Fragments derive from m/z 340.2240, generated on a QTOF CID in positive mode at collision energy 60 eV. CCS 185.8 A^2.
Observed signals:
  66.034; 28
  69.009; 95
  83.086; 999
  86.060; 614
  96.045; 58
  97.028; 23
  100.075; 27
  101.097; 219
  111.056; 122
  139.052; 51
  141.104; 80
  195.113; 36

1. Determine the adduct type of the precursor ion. [M+H]+
2. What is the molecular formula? C17H29N3O4
3. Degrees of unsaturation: 5
4. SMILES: CC(C)(C)c1noc(CCCC(=O)NC(C)(C)C(C)(C)C(=O)O)n1
